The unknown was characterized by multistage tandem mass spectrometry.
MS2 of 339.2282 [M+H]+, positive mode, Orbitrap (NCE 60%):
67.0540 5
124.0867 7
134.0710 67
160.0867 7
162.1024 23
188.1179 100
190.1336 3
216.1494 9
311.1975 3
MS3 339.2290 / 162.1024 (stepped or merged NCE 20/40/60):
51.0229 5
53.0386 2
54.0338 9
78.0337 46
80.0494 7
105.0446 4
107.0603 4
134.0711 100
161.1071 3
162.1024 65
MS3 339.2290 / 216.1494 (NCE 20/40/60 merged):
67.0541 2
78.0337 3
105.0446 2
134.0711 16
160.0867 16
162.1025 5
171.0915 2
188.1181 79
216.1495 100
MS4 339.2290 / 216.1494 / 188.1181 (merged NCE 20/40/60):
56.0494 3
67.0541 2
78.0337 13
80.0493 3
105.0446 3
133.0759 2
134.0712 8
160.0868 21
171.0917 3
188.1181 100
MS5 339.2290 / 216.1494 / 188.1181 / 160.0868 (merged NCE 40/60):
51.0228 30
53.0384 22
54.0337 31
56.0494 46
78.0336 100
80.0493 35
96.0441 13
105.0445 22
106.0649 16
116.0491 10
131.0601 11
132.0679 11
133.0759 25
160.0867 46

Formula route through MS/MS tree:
C19H27N6+, minus C10H15N3 gives C9H12N3+
C19H27N6+, minus C6H9N3 gives C13H18N3+, minus C2H4 gives C11H14N3+, minus C2H4 gives C9H10N3+
Candidate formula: C19H26N6. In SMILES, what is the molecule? Cc1cnc(N(C)C2CCCN(c3cc(C4CCC4)ncn3)C2)nc1.
